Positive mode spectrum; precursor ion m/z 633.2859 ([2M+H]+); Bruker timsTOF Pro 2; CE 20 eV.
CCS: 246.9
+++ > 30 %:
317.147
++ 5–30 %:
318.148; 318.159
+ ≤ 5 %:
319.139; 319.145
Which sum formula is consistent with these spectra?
C15H19F3N2O2
Which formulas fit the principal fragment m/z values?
317.147 C15H20F3N2O2+
